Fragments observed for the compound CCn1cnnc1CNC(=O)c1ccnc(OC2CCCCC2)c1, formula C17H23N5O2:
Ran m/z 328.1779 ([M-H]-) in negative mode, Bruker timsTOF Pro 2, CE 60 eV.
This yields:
MZ 69.0466; rel 0.157
MZ 93.0227; rel 1.000
MZ 95.0359; rel 0.108; ann C3H3N4-
MZ 176.1046; rel 0.025
MZ 176.1078; rel 0.026; ann C11H14NO-
